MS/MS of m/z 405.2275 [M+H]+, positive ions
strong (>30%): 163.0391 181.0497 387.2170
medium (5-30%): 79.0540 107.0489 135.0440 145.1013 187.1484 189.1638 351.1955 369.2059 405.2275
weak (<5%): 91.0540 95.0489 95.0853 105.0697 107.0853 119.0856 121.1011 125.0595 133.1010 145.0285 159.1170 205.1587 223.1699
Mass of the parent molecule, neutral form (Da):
404.2199
Possible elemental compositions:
C23H32O6 (+0.8 ppm), C21H32ClF3N2 (-1.0 ppm), C11H33ClN10O2S (+1.2 ppm), C19H36F4S2 (+1.9 ppm), C22H27F3N4 (+3.6 ppm); 41 CHNOPSFCl formulas within 5 ppm
State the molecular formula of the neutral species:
C23H32O6
Annotate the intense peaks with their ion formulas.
387.2170 C23H31O5+; 181.0497 C9H9O4+; 163.0391 C9H7O3+; 145.1013 C11H13+; 135.0440 C8H7O2+
Neutral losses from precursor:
H2O (water) to 387.2170
Annotated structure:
OCc1cc(O)c2c(c1C=O)OC1(C2)C(C)CCC2C(C)(C)C(O)C(O)CC21C
Molecule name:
Mer NF5003B
Genus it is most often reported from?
Stachybotrys
Which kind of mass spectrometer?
Orbitrap ID-X
Energy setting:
merged NCE 15/20/60
